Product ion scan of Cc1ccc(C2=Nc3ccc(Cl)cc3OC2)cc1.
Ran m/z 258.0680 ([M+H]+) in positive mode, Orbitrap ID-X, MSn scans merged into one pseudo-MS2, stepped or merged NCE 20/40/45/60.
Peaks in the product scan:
258.068 | 100
166.005 | 64
105.070 | 37
138.010 | 20
223.099 | 20
194.096 | 18
243.045 | 13
79.054 | 9
95.049 | 8
75.023 | 8
130.040 | 7
102.034 | 6
180.081 | 6
222.091 | 6
51.023 | 6
120.044 | 5
103.054 | 5
103.041 | 4
131.073 | 4
63.023 | 4
